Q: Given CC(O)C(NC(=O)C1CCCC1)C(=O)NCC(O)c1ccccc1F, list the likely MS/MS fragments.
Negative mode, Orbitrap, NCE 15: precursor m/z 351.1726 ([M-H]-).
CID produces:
mz,intensity,formula
134.061,22,C8H8NO-
152.071,161,C8H10NO2-
211.108,172,C10H15N2O3-
307.146,999,C16H20FN2O3-
351.172,22,C18H24FN2O4-
